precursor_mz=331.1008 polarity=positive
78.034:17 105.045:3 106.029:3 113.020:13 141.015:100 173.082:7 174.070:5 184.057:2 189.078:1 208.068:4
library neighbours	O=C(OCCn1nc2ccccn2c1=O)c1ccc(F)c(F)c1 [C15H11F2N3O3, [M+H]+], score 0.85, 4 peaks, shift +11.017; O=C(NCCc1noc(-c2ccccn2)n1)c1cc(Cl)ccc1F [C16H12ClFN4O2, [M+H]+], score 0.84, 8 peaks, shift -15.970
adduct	[M+H]+
formula	C16H12F2N4O2
smiles	O=C(NCCc1noc(-c2ccccn2)n1)c1cccc(F)c1F
instrument	Bruker timsTOF Pro 2
collision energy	40 eV
ccs	169.2
